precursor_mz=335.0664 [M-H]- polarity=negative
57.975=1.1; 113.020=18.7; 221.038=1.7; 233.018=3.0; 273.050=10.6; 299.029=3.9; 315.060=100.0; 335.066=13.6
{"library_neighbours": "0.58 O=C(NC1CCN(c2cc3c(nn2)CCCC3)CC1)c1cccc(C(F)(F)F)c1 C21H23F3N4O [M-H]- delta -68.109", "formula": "C16H14F2N2O2S", "fragments": "315.060 C16H12FN2O2S-; 299.029 C15H8FN2O2S-; 273.050 C14H10FN2OS-; 113.020 C6H3F2-", "smiles": "CC1(C)CC(=O)c2sc(NC(=O)c3c(F)cccc3F)nc2C1", "instrument": "Orbitrap ID-X", "collision_energy": "30% (normalized)"}
